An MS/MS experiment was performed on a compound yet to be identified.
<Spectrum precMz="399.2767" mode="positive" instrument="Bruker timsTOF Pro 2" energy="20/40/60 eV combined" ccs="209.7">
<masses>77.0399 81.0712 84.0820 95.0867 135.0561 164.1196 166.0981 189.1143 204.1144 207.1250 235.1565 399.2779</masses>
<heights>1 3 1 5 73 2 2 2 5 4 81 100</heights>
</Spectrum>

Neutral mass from [M+H]+: 399.2767 - 1.0073 = 398.2694 Da.
Formula: C23H34N4O2, +3.1 ppm, RDBE 9 (one of 39 candidates at 10 ppm).
Given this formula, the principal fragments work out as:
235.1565 C12H19N4O+, loss of C11H16O
207.1250 C10H15N4O+, loss of C13H20O
204.1144 C11H14N3O+, loss of C12H21NO
135.0561 C7H7N2O+, loss of C16H28N2O
95.0867 C7H11+, loss of C16H24N4O2
81.0712 C6H9+, loss of C17H26N4O2
Our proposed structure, CN(C(=O)C1CCC(C2CCC2)CC1)C1CCN(C(=O)c2cc3n(n2)CCC3)C1, matches the formula C23H34N4O2.
